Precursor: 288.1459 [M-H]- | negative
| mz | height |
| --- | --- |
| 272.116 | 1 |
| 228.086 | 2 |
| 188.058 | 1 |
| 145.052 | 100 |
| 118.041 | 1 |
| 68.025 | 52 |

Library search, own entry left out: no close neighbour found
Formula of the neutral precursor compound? C14H19N5O2
Determine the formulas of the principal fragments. 145.052 C7H5N4-, 68.025 C2H2N3-
Can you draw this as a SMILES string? c1nc(-n2cncn2)ccc1C(=O)NC(C)(C)C(C)(C)O
Which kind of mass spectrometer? Bruker timsTOF Pro 2
Collision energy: 40 eV
CCS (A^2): 180.7
